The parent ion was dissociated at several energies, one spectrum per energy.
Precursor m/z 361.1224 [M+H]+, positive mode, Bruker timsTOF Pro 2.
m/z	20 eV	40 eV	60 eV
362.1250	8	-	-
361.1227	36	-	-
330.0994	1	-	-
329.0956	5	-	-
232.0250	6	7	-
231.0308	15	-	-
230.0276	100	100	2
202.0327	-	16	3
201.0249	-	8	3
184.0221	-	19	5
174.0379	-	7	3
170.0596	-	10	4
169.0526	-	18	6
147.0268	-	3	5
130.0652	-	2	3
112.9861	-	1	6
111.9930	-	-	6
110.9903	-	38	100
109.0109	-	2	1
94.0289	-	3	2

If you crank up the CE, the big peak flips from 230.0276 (C12H8NO2S+) to 110.9903 (C5H3OS+).
{"fragments": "230.0276 C12H8NO2S+, 202.0327 C11H8NOS+, 184.0221 C11H6NS+, 170.0596 C11H8NO+, 110.9903 C5H3OS+", "formula": "C18H20N2O4S", "smiles": "COCC1CN(C(=O)c2cccc(NC(=O)c3cccs3)c2)CCO1"}
